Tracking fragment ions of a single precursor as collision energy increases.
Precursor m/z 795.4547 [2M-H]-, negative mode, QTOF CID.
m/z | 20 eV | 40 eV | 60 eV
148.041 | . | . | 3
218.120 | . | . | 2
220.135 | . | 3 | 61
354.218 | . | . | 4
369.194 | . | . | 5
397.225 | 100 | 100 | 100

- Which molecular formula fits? C22H30N4O3
- Structure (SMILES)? Cn1nc(C2CCC2)cc1NC(=O)N(Cc1cccc(O)c1)C1CCC(O)CC1
